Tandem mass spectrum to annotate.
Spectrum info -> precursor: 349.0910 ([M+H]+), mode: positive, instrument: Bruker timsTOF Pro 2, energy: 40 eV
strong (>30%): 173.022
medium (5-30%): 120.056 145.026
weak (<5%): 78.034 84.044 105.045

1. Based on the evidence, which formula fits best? C16H11F3N4O2
2. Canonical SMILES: O=C(NCc1nc(-c2ccccn2)no1)c1cccc(C(F)(F)F)c1
3. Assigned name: N-{[3-(pyridin-2-yl)-1,2,4-oxadiazol-5-yl]methyl}-3-(trifluoromethyl)benzamide
